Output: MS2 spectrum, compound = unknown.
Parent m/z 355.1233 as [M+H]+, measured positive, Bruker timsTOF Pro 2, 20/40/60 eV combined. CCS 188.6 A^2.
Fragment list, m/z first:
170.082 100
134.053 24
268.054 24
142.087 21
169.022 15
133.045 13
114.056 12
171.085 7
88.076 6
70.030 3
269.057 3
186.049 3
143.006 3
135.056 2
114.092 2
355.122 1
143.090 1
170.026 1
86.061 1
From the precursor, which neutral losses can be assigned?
C4H9NO (morpholine) to 268.054
Q: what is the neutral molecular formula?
C17H20ClFN2O3
Inferred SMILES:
O=C(CCC(=O)N1CCOCC1)NC1CC1c1c(F)cccc1Cl
Common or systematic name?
N-[(1R,2S)-2-(2-chloro-6-fluorophenyl)cyclopropyl]-4-(morpholin-4-yl)-4-oxobutanamide
